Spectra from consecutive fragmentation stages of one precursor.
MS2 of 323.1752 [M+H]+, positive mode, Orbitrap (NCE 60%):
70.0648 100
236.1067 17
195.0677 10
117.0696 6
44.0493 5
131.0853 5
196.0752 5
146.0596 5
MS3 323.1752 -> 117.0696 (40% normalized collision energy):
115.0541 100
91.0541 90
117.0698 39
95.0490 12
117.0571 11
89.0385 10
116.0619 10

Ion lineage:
C20H23N2O2+ -(C11H14N2O2)-> C9H9+
Formula	C20H22N2O2
Class	Gelsemium alkaloids
Np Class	Alkaloids > Tryptophan alkaloids > Corynanthe type
Smiles	C=CC12CN(C)C3C4COC(CC41)C1(C(=O)Nc4ccccc41)C32
Name	Gelsemine
Main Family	Gelsemiaceae
